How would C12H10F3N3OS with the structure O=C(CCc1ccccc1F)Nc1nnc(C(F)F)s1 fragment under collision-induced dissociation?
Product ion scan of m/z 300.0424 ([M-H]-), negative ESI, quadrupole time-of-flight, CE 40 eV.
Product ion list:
  81.9755 , 5
  129.9883 , 2 "C3HFN3S-"
  143.0615 , 38
  144.0452 , 8 "C9H6NO-"
  149.9944 , 6 "C3H2F2N3S-"
  171.0567 , 100
  191.0628 , 98
  280.0363 , 3 "C12H8F2N3OS-"
  300.0428 , 2 "C12H9F3N3OS-"
